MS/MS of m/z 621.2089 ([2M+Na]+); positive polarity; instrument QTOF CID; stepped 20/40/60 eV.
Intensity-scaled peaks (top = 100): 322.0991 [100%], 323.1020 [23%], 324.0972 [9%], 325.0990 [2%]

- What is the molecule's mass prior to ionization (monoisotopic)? 299.1092
- Chemical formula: C16H17N3OS
